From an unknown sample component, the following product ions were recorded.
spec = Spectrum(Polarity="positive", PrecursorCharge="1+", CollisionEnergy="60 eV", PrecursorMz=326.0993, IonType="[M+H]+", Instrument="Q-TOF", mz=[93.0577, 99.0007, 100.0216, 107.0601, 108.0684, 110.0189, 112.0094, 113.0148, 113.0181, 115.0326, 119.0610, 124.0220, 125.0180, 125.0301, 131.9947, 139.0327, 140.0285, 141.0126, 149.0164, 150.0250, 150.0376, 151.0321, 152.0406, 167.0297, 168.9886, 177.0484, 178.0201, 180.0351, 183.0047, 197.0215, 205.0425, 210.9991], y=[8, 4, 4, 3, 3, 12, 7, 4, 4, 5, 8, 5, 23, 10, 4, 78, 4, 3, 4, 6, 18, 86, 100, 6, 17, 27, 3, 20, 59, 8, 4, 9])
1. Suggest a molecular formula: C14H19N3O2S2
2. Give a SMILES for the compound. CCCNC(=O)C(C)SCc1cc(=O)n2c(C)csc2n1
